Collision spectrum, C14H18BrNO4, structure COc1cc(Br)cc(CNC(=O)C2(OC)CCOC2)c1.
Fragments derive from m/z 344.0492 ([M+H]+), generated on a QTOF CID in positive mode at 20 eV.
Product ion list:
major, above 30% of base peak:
198.9756 [C8H8BrO+]
moderate, 5-30%:
101.0604 [C5H9O2+],216.0018 [C8H11BrNO+],241.9814 [C9H9BrNO2+],344.0496 [C14H19BrNO4+]
minor, below 5%:
71.0501 [C4H7O+]
